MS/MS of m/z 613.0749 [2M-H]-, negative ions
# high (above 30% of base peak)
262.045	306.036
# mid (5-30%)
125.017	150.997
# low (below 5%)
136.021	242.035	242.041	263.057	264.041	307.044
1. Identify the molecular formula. C15H11ClFNO3
2. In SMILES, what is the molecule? O=C(Cc1cccc(Cl)c1)Nc1ccc(F)c(C(=O)O)c1
3. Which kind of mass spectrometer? Bruker timsTOF Pro 2
4. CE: stepped 20/40/60 eV
5. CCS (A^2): 234.5
